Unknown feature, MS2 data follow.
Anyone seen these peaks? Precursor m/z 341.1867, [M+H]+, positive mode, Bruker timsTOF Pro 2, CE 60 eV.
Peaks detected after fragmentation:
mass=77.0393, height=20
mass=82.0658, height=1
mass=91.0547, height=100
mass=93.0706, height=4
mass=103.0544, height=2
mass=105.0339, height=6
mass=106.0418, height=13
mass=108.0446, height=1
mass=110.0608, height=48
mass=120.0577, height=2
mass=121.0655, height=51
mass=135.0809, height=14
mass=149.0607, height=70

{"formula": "C20H24N2O3", "groups": "amide, methoxy, benzene ring, pyridine, piperidine", "smiles": "COc1cc(C(=O)N2CCC(Oc3ccncc3C)CC2)ccc1C"}
